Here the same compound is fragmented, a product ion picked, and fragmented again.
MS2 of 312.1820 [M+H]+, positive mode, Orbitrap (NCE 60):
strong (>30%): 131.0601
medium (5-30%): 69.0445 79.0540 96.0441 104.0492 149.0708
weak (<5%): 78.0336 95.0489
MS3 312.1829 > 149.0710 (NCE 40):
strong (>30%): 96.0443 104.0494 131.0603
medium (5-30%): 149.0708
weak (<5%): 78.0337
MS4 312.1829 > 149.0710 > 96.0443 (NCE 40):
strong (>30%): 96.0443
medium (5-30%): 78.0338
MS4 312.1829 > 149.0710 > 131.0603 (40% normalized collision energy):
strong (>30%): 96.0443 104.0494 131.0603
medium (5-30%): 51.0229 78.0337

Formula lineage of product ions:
C17H22N5O+ -(C9H13N3)-> C8H9N2O+ -(C3H3N)-> C5H6NO+
C17H22N5O+ -(C9H13N3)-> C8H9N2O+ -(H2O)-> C8H7N2+
{"formula": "C17H21N5O", "smiles": "OC1CC(Cn2cccn2)CC1NCc1cc2ccccn2n1", "name": "rac-(1R,2R)-4-[(1H-pyrazol-1-yl)methyl]-2-[({pyrazolo[1,5-a]pyridin-2-yl}methyl)amino]cyclopentan-1-ol"}
